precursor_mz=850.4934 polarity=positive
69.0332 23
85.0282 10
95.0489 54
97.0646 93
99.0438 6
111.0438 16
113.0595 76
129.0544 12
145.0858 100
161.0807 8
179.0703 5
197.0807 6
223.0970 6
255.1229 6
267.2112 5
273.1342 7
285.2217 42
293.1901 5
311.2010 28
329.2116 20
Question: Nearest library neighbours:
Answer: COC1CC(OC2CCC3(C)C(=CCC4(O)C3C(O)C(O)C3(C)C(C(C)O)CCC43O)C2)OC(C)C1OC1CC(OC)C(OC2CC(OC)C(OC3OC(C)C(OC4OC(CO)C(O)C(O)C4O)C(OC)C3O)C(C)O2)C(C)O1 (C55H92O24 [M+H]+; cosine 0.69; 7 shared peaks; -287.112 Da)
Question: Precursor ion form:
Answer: [M+NH4]+
Question: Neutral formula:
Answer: C45H68O14
Question: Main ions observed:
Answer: 145.0858 C7H13O3+; 113.0595 C6H9O2+; 97.0646 C6H9O+
Question: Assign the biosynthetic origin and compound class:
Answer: Terpenoids > Steroids > Pregnane steroids
Question: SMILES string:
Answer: CC=C(C)C(=O)OC1C2C3(C)CCC(OC4CC(OC)C(OC5OC(C)C(O)C(OC)C5O)C(C)O4)CC3CCC23OC32CCC(C(C)=O)C2(C)C1OC(=O)C(C)=CC
Question: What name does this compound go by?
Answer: Marsdenoside B
Question: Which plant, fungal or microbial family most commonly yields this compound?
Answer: Apocynaceae
Question: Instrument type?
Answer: Orbitrap ID-X
Question: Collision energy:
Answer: NCE 20
